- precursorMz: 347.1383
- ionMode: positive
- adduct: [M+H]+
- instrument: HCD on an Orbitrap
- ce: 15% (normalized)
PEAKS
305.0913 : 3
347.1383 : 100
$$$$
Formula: C16H19ClN6O
Groups: alcohol, aniline nitrogen, benzene ring, imidazole, pyrimidine, aryl chloride
Smiles: CC(C)n1cnc2c(Nc3cccc(Cl)c3)nc(NCCO)nc21
